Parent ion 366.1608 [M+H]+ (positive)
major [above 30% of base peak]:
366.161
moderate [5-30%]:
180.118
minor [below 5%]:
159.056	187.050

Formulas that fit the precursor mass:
C13H21F6N3O2 (-0.7 ppm), C21H20FN3O2 (-1.2 ppm), C14H25F5NO2P (-2.1 ppm), C16H23N5O3S (+3.7 ppm); 33 CHNOPSFCl formulas within 5 ppm
Deduce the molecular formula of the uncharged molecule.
C21H20FN3O2
Elemental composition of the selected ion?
C21H21FN3O2+
Predicted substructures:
amide, benzene ring, pyrrolidine, aryl fluoride
What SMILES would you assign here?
c1cccc2c(=O)[nH]nc(CC(=O)N3CCCC3Cc3ccc(F)cc3)c12
Which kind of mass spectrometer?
Orbitrap ID-X
CE:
NCE 15%
